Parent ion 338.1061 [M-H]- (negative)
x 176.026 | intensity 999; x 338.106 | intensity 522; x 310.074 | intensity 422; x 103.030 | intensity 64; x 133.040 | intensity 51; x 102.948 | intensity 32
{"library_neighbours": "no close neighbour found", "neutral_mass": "339.1138", "candidate_formulas": "C10H22N5O4PS (+1.1 ppm), C19H18ClN3O (-1.4 ppm), C10H20F3NO8 (-2.1 ppm), C14H18ClF4N3 (+2.5 ppm), C12H15ClFN9 (+3.2 ppm); 30 CHNOPSFCl formulas within 5 ppm", "formula": "C19H18ClN3O", "precursor_ion": "C19H17ClN3O-", "smiles": "CCn1cc(-c2ccc(Cl)cc2)cc1C(=O)NCc1cccnc1", "name": "4-(4-CHLOROPHENYL)-1-ETHYL-N-[(PYRIDIN-3-YL)METHYL]-1H-PYRROLE-2-CARBOXAMIDE", "instrument": "Orbitrap ID-X", "collision_energy": "NCE 20/30/60 merged"}
